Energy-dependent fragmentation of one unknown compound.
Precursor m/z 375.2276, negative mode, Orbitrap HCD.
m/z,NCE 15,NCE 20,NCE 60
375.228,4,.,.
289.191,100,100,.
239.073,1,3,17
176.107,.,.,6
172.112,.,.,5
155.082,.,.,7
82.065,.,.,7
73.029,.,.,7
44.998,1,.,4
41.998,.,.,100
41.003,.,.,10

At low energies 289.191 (C17H25N2O2-) dominates the spectrum; 41.998 (CNO-) does so at high energies.
adduct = [M-H]-
formula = C21H32N2O4
smiles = COC(=O)CCNC(=O)C(CC(C)C)NC(=O)c1ccc(C(C)(C)C)cc1
